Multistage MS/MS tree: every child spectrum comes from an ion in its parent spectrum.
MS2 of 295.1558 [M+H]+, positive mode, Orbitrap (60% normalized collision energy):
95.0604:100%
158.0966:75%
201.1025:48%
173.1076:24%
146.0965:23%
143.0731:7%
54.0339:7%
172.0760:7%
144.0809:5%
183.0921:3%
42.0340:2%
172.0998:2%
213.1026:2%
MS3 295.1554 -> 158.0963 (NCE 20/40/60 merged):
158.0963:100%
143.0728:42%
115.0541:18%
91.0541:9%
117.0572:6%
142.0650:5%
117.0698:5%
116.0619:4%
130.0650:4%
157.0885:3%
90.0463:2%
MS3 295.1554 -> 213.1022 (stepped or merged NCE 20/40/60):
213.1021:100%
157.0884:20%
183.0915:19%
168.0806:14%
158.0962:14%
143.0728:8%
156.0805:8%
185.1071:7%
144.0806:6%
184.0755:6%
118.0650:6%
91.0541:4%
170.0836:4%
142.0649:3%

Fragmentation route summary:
C17H19N4O+ -(C6H7N3O)-> C11H12N+
C17H19N4O+ -(C4H6N2)-> C13H13N2O+
1. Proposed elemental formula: C17H18N4O
2. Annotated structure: Cc1[nH]cnc1CN1CCc2c(c3ccccc3n2C)C1=O
3. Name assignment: alosetron
